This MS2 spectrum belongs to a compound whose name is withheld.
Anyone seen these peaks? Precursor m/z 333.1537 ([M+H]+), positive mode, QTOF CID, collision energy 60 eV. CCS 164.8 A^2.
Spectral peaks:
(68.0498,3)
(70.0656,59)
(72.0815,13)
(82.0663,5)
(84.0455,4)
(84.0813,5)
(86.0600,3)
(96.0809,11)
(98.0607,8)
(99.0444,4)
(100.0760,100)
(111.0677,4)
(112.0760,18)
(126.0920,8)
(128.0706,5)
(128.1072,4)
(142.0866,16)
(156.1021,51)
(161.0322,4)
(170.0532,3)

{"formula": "C14H19F3N4O2", "smiles": "Cc1cc(C(F)(F)F)nc(NCC23COCCN2CCOC3)n1", "name": "N-({hexahydro-1H-[1,4]oxazino[3,4-c][1,4]oxazin-9a-yl}methyl)-4-methyl-6-(trifluoromethyl)pyrimidin-2-amine"}
